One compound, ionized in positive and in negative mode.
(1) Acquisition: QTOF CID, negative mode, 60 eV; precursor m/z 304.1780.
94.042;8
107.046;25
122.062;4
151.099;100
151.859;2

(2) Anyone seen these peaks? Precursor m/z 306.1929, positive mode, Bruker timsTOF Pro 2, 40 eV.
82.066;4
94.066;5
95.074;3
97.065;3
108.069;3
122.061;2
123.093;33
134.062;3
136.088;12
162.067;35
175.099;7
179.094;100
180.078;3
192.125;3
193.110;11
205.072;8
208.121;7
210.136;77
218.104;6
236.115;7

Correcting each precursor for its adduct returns 305.1853 from 304.1780 as [M-H]-; 305.1856 from 306.1929 as [M+H]+.
formula: C15H23N5O2
fragments: from the [M-H]- precursor, 151.099 C7H11N4-; 122.062 C7H8NO-; 94.042 C4H4N3-
smiles: CNC(=O)c1nc(C2CCN(C(=O)CC3CC3C)CC2)n[nH]1
